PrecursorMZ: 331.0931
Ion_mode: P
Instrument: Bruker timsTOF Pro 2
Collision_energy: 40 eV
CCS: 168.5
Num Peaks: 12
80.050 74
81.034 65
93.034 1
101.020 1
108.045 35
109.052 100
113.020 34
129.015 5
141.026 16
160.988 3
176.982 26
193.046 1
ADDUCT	[M+H]+
FORMULA	C14H16F2N2O3S
SMILES	c1(F)ccc(F)c(S(=O)(=O)NCC(c2ccco2)N(C)C)c1
NAME	N-[2-(dimethylamino)-2-(furan-2-yl)ethyl]-2,5-difluorobenzene-1-sulfonamide
